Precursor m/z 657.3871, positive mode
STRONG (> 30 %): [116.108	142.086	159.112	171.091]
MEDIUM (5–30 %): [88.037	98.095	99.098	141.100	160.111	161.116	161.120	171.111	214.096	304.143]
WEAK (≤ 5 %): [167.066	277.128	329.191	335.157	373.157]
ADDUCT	[2M+H]+
FORMULA	C18H24N4O2
FRAGMENTS	214.096 C12H12N3O+, 171.091 C11H11N2+, 159.112 C7H15N2O2+, 142.086 C7H12NO2+, 116.108 C6H14NO+
SMILES	OCC1CCCN(C(=O)NC(C)c2cccc(-n3cccn3)c2)C1
INSTRUMENT	Bruker timsTOF Pro 2
COLLISION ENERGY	60 eV
CCS	242.8
